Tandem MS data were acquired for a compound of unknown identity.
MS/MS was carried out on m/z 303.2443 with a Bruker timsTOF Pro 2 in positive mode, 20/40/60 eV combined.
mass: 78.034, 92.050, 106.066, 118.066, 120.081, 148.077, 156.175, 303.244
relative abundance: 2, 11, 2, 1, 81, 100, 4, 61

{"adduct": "[M+H]+", "formula": "C19H30N2O", "groups": "amide, pyridine", "smiles": "C(CC(=O)N1CCCC(C(C)(C)C)CC1)Cc1ccccn1", "name": "1-(4-tert-butylazepan-1-yl)-4-(pyridin-2-yl)butan-1-one"}
